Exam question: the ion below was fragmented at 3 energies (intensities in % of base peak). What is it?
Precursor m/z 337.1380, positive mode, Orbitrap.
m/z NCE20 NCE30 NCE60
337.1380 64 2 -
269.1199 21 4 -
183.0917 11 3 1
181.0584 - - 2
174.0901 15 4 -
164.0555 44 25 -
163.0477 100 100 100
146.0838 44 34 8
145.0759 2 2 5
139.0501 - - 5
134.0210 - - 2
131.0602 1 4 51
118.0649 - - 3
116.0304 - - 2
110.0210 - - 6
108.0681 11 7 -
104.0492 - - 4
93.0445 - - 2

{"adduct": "[M+H]+", "fragments": "174.0901 C9H10N4+; 164.0555 C6H7F3N2+; 163.0477 C6H6F3N2+", "formula": "C15H15F3N6", "smiles": "c1(NC)cccc(-c2cn(Cc3cc(C(F)(F)F)nn3C)nn2)c1"}
